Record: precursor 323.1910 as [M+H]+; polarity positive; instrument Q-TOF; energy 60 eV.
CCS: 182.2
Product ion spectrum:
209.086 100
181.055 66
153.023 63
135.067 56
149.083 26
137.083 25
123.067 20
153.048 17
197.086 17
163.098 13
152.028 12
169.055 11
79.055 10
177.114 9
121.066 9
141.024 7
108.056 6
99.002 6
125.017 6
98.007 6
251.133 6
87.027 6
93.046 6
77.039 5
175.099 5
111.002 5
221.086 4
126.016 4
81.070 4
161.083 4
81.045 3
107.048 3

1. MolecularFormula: C16H26N4OS
2. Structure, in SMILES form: C1CSCCN1c1cc(NCCC2CC(OCC)C2)ncn1
